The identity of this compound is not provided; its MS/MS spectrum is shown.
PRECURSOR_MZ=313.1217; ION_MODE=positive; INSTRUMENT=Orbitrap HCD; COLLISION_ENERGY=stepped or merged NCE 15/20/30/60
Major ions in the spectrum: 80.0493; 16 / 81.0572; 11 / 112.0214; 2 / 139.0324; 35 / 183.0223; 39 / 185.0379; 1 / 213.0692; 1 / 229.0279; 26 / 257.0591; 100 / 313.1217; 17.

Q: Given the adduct [M+H]+, what is the neutral mass? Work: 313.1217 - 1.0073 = 312.1144 Da.
For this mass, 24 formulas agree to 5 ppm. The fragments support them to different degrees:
C14H20N2O4S +0.1 ppm, 100%
C12H14F2N6O2 -0.7 ppm, 84%
C12H22F2N2OS2 +0.8 ppm, 67%
C13H22ClFO5 +1.4 ppm, 87%
Under C14H20N2O4S, m/z 80.0493 reads as C5H6N+; under C13H22ClFO5 it has no valid formula.
The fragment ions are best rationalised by C14H20N2O4S (delta +0.1 ppm, RDBE 6).
Peak-by-peak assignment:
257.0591 C10H13N2O4S+, loss of butene (C4H8)
229.0279 C8H9N2O4S+, loss of C6H12
183.0223 C7H7N2O2S+, loss of C7H14O2
139.0324 C6H7N2S+, loss of C8H14O4
81.0572 C5H7N+, loss of C9H14NO4S
80.0493 C5H6N+, loss of C9H15NO4S
The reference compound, C1CN(C(=O)OC(C)(C)C)Cc2sc(C(=O)OCC)nc21, has the formula C14H20N2O4S.
